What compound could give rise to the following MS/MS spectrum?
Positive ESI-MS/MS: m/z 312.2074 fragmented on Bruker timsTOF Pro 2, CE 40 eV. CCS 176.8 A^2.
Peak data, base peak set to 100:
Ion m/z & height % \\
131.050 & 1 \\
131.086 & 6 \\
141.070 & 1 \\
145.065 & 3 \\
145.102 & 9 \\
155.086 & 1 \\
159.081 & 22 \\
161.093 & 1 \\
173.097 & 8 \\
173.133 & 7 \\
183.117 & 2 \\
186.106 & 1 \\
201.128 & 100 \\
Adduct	[M+H]+
Formula	C19H25N3O
Name	N-[2-(1H-imidazol-1-yl)ethyl]-2H,3H,4H,5H,7H,8H,9H,10H-naphtho[2,3-b]oxepin-5-amine
Smiles	c1cn(CCNC2CCCOc3cc4c(cc32)CCCC4)cn1
